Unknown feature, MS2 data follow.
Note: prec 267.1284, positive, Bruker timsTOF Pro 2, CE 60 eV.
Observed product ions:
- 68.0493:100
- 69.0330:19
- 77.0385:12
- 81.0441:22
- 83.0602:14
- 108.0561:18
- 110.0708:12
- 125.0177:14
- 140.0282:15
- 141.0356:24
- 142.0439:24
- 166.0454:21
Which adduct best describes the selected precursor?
[M+H]+
Neutral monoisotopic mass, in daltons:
266.1201
Best-matching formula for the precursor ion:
C12H19N4OS+
Annotate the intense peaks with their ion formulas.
142.0439 C5H8N3S+; 69.0330 C4H5O+; 68.0493 C4H6N+
Q: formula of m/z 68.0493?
C4H6N+
From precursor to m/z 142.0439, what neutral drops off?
C7H11NO
Neutral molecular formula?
C12H18N4OS
How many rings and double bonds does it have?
6
Which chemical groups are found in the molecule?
amide; thioether
SMILES:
O=C(NC)C(C)Sc1nnc(C2CC2)n1C1CC1
